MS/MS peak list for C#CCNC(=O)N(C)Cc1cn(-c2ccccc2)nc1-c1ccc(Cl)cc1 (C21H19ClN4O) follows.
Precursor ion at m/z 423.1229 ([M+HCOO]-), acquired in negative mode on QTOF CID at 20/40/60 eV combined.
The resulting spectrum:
78.9584 / 0.07
157.0799 / 0.06
216.0395 / 0.03
253.0547 / 0.14 <C15H10ClN2->
278.0624 / 0.03
296.0937 / 0.36 <C17H15ClN3->
377.1180 / 1.00 <C21H18ClN4O->
